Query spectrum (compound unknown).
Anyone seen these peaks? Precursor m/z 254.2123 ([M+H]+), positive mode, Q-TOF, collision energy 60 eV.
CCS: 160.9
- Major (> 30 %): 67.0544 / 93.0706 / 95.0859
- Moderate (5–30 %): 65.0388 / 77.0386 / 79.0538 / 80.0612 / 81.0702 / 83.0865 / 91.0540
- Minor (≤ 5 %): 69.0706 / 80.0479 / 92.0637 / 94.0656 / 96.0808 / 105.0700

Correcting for [M+H]+, the parent compound comes out at 254.2123 - 1.0073 = 253.2050 Da.
The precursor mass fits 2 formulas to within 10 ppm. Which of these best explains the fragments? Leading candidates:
C15H27NO2 +3.3 ppm, 90%
C8H24FN7O +9.4 ppm, 14%
In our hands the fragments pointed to C15H27NO2: +3.3 ppm, RDBE 3.
Identify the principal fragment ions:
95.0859 C7H11+, loss of C8H17NO2
93.0706 C7H9+, loss of C8H19NO2
79.0538 C6H7+, loss of C9H21NO2
77.0386 C6H5+, loss of C9H23NO2
67.0544 C5H7+, loss of C10H21NO2
The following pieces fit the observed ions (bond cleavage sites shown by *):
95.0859 *C1CCCCCC1*
93.0706 *C1CCCCCC1*
We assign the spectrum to methyl 2-(cyclohexylamino)cycloheptane-1-carboxylate, formula C15H27NO2, SMILES COC(=O)C1CCCCCC1NC1CCCCC1.
